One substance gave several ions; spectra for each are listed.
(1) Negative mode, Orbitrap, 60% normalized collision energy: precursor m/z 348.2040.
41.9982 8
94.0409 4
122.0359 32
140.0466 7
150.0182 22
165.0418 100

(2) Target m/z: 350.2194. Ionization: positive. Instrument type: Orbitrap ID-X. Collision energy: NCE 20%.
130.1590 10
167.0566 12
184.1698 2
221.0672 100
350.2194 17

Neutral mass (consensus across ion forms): 349.2113 from 348.2040 as [M-H]-, 349.2121 from 350.2194 as [M+H]+
formula	C17H27N5O3
fragments	from the [M-H]- precursor, 165.0418 C6H5N4O2-; 150.0182 C5H2N4O2-; 41.9982 CNO-
smiles	c12[nH]cnc1n(C)c(=O)n(CCC(=O)N(CC(C)C)CC(C)C)c2=O
